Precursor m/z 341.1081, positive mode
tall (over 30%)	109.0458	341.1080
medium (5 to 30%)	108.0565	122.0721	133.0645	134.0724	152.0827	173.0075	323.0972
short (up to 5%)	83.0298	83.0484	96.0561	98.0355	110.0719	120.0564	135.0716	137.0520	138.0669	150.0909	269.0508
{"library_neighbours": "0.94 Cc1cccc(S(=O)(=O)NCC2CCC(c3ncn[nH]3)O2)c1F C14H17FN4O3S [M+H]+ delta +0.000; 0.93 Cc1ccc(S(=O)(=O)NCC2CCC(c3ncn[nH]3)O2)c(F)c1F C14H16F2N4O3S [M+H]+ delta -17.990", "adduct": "[M+H]+", "neutral_mass": "340.1005", "formula": "C14H17FN4O3S", "fragments": "323.0972 C14H16FN4O2S+; 173.0075 C7H6FO2S+; 109.0458 C7H6F+", "neutral_losses": "H2O (water) to 323.0972", "groups": "sulfonamide, benzene ring, aryl fluoride", "smiles": "Cc1ccc(S(=O)(=O)NCC2CCC(c3ncn[nH]3)O2)cc1F", "instrument": "Bruker timsTOF Pro 2", "collision_energy": "stepped 20/40/60 eV", "ccs": "176.3"}
